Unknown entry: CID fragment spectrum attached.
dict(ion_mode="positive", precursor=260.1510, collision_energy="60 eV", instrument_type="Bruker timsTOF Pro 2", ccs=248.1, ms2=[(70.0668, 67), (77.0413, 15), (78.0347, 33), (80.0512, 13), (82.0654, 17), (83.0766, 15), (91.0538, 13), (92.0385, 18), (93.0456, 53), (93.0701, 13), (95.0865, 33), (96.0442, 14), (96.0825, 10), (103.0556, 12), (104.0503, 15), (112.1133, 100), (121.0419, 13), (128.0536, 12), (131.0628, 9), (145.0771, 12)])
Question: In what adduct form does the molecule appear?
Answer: [M+H]+
Question: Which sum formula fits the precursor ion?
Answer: C13H18N5O+
Question: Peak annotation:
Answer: 112.1133 C7H14N+; 95.0865 C7H11+; 82.0654 C5H8N+; 78.0347 C5H4N+; 70.0668 C4H8N+
Question: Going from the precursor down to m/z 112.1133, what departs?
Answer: C6H4N4O
Question: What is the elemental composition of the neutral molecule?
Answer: C13H17N5O
Question: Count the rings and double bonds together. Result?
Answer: 8
Question: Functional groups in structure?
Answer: amide, pyridine, piperidine
Question: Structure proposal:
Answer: CC1CCCC(C)N1C(=O)c1ccc2nnnn2c1
